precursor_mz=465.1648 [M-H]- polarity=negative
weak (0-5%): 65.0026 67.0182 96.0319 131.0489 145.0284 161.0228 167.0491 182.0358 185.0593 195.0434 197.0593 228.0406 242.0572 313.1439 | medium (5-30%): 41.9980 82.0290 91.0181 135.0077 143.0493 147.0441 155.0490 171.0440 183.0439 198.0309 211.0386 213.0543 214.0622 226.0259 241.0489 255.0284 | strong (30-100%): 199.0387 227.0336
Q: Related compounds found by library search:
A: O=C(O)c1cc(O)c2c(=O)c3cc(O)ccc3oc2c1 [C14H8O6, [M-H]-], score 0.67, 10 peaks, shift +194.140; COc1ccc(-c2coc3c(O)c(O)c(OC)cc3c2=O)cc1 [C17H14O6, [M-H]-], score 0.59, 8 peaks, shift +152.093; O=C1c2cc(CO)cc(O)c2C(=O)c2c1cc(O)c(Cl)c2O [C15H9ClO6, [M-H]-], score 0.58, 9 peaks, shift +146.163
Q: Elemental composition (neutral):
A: C25H26N2O7
Q: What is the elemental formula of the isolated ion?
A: C25H25N2O7-
Q: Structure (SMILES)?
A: COc1cc(C2C(C(=O)c3ccco3)=C(O)C(=O)N2c2cc(C)on2)ccc1OCCC(C)C
Q: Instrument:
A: Orbitrap ID-X
Q: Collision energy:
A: 60% (normalized)
